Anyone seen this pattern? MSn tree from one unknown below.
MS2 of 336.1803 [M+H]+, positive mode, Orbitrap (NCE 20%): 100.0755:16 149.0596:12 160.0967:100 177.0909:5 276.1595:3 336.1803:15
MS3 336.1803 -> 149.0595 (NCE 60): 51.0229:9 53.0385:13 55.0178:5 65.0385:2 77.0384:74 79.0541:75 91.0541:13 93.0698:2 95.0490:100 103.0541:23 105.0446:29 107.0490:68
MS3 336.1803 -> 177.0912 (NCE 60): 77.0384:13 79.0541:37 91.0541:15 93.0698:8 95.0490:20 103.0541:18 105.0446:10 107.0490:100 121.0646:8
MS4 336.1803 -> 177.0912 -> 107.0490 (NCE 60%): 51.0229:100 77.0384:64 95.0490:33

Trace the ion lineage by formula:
C18H26NO5+ -(C9H17NO3)-> C9H9O2+
C18H26NO5+ -(C7H13NO3)-> C11H13O2+ -(C4H6O)-> C7H7O+
{"formula": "C18H25NO5", "smiles": "CCOc1ccccc1CCC(=O)N1CC(OC)CC1C(=O)OC"}
